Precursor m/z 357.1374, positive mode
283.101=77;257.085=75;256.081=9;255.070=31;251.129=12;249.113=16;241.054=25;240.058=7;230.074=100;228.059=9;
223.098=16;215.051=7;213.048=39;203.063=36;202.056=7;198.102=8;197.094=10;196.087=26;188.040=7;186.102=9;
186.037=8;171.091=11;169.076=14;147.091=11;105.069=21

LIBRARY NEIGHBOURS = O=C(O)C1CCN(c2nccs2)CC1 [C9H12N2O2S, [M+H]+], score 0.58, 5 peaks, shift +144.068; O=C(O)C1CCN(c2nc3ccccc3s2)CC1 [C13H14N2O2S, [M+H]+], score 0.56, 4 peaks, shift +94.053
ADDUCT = [M+H]+
FORMULA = C18H20N4O2S
PRECURSOR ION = C18H21N4O2S+
FRAGMENTS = 283.101 C15H15N4S+; 257.085 C13H13N4S+; 255.070 C13H11N4S+
GROUPS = ester; thioether; benzene ring; pyrazole; pyrimidine
SMILES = CCOC(=O)C(C)Sc1ncnc2c1cnn2-c1ccc(C)cc1C
INSTRUMENT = Orbitrap ID-X
COLLISION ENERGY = NCE 60
